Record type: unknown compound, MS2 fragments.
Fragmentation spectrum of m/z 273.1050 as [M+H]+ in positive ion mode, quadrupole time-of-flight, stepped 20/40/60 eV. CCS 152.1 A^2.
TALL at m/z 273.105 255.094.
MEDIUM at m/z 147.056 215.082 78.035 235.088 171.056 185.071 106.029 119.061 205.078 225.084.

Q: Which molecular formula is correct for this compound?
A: C12H14F2N2O3
Q: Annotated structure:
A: CC1(C(F)F)CN(c2ncccc2C(=O)O)CCO1
